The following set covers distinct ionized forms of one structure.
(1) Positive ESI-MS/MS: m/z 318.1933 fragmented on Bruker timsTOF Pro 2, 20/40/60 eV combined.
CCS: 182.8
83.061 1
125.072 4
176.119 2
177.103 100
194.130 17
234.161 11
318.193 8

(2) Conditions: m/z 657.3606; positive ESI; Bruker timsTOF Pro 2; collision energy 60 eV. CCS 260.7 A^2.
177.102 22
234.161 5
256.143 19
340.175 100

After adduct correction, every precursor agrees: 317.1860 from 318.1933 as [M+H]+; 317.1857 from 657.3606 as [2M+Na]+.
1. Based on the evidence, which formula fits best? C16H23N5O2
2. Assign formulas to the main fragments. from the [M+H]+ precursor, 234.161 C13H20N3O+, 194.130 C10H16N3O+, 177.103 C10H13N2O+, 125.072 C6H9N2O+
3. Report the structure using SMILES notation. Cc1nc(C(C)(C)NC(=O)c2cc(C3CCCCC3)[nH]n2)no1
